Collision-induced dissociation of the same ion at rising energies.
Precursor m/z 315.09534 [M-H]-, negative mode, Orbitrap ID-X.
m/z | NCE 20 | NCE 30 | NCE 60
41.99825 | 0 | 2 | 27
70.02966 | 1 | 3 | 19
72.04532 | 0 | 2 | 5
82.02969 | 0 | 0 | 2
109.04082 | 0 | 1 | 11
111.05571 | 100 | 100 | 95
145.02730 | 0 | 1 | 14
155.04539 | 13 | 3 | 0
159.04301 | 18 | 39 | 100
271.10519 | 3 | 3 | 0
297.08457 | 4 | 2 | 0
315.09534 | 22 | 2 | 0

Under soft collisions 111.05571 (C5H7N2O-) leads; under hard collisions 159.04301 (C8H6F3-) leads.
Fragments	159.04301 C8H6F3-, 155.04539 C6H7N2O3-, 145.02730 C7H4F3-, 111.05571 C5H7N2O-, 109.04082 C5H5N2O-, 70.02966 C3H4NO-, 41.99825 CNO-
Formula	C14H15F3N2O3
Smiles	O=C(O)CC1C(=O)NCCN1Cc1cccc(C(F)(F)F)c1
